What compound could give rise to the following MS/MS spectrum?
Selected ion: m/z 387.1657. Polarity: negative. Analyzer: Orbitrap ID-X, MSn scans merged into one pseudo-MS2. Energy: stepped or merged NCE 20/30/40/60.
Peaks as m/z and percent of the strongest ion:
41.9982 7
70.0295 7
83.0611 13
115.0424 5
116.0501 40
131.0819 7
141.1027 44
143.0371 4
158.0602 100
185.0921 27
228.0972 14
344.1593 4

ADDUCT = [M-H]-
FORMULA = C19H24N4O5
SMILES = CC(=O)c1cn(CCC(=O)NC(CCCNC(N)=O)C(=O)O)c2ccccc12
